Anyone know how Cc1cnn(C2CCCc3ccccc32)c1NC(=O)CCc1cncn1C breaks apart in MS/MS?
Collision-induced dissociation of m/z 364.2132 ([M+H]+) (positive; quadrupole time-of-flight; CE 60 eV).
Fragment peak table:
81.046 4 C4H5N2+
83.061 19 C4H7N2+
91.055 66 C7H7+
95.061 58 C5H7N2+
98.072 16 C4H8N3+
109.077 30 C6H9N2+
115.055 8 C9H7+
116.063 18 C9H8+
129.071 14 C10H9+
131.086 49 C10H11+
134.072 3 C7H8N3+
137.072 100 C7H9N2O+
